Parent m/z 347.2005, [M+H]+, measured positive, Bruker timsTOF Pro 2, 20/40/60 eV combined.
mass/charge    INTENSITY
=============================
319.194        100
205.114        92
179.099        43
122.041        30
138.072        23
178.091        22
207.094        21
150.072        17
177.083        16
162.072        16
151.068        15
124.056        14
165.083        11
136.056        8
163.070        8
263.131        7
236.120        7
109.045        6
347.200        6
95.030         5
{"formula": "C17H23FN6O", "smiles": "CC(C)(C)c1nnnn1CC(=O)N1CCN(c2ccccc2F)CC1"}
